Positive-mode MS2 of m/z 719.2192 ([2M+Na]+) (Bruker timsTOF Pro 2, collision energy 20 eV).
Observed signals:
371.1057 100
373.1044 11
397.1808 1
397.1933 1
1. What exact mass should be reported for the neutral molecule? 348.1153
2. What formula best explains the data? C17H18ClFN4O
3. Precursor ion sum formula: C34H36Cl2F2N8NaO2+
4. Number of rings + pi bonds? 10
